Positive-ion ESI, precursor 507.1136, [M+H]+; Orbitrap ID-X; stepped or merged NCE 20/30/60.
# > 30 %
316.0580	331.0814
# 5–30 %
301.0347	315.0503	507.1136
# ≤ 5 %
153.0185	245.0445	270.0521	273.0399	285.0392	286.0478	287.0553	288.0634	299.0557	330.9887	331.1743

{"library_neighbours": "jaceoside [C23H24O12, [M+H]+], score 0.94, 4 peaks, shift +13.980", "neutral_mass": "506.1060", "formula": "C23H22O13", "smiles": "COc1cc(-c2oc3cc(OC4OC(C(=O)O)C(O)C(O)C4O)cc(O)c3c(=O)c2OC)ccc1O"}
